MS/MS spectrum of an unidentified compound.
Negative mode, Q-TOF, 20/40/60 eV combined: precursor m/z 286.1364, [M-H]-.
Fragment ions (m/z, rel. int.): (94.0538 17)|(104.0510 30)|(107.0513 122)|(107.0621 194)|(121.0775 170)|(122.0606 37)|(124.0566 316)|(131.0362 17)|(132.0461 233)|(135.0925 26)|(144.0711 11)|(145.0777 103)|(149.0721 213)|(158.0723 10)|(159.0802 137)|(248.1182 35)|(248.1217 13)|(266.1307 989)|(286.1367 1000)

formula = C16H18FN3O
smiles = Cc1ccc(F)c(NC(=O)C2CCc3cnc(C)n3C2)c1
